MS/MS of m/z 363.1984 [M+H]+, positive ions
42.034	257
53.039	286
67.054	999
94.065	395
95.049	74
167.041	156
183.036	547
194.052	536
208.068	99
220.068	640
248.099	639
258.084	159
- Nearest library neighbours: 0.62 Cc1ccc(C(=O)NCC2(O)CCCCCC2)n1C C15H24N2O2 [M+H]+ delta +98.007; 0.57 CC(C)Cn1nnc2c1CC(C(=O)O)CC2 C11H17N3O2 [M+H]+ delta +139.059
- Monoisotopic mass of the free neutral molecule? 362.1918
- Which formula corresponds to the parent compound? C19H24F2N4O
- Give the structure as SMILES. CCCC(C)NC(=O)C1CCCN(c2cnc3cc(F)c(F)cc3n2)C1
- Instrument: Orbitrap ID-X
- Collision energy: 60% (normalized)
